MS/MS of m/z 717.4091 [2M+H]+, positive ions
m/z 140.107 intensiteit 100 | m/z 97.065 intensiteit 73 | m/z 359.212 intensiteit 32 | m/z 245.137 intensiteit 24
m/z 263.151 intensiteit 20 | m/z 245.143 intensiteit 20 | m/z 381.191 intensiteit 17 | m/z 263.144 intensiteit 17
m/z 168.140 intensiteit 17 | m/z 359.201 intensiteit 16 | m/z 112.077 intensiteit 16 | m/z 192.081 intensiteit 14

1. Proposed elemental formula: C19H26N4O3
2. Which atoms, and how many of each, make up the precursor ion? C38H53N8O6+
3. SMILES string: CC1(C)CN(C(=O)C2CC2(C)C)CC2(CN(C(=O)c3cnccn3)C2)O1
4. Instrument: Bruker timsTOF Pro 2
5. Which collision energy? 60 eV
6. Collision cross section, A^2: 257.6
